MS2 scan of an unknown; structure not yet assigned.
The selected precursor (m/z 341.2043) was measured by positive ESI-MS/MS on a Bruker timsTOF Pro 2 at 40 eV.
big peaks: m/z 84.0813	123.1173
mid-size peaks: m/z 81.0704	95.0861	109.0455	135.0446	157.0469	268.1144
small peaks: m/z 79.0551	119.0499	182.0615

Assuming [M+H]+, what neutral mass results? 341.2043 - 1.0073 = 340.1970 Da.
Of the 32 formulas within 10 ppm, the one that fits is C18H26F2N2O2 (+2.3 ppm, RDBE 6).
Peak-by-peak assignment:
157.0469 C8H7F2O+, loss of C10H20N2O
135.0446 C8H7O2+, loss of C10H20F2N2
123.1173 C9H15+, loss of C9H12F2N2O2
84.0813 C5H10N+, loss of C13H17F2NO2; tetrahydropyridinium (piperidine type)
81.0704 C6H9+, loss of C12H18F2N2O2
The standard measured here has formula C18H26F2N2O2 and structure CC1(C)CC(NC(=O)Cc2ccccc2OC(F)F)CC(C)(C)N1.
